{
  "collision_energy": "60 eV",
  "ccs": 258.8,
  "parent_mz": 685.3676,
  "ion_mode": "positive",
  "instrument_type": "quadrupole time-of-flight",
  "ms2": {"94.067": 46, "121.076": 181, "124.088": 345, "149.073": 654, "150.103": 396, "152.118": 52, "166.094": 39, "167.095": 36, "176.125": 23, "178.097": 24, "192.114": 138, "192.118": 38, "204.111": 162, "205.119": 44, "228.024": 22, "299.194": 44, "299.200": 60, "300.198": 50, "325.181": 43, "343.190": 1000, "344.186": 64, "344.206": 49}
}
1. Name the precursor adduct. [2M+H]+
2. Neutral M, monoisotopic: 342.1804
3. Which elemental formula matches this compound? C17H22N6O2
4. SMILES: Cc1cc(N2CCC(NC(=O)c3ccnc(N(C)C)c3)C2=O)n(C)n1
